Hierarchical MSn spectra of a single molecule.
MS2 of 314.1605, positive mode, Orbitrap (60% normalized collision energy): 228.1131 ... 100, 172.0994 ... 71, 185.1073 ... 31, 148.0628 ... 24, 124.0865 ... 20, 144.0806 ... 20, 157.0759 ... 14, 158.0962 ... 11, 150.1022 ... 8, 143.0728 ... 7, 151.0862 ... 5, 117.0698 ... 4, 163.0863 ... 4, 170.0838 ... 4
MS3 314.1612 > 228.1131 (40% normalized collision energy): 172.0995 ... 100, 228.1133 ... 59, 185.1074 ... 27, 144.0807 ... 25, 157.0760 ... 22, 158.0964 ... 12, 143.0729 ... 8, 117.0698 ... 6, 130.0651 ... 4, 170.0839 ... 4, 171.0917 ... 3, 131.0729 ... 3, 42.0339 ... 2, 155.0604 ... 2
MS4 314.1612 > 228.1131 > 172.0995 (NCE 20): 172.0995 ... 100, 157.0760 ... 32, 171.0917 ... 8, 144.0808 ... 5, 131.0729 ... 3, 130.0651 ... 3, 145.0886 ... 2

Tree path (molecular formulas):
C16H20N5O2+ -(C3H6N2O)-> C13H14N3O+ -(C2H2NO)-> C11H12N2+
{"adduct": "[M+H]+", "formula": "C16H19N5O2", "smiles": "Cn1nccc1-c1ccc(CCNC(=O)N2CCNC2=O)cc1"}
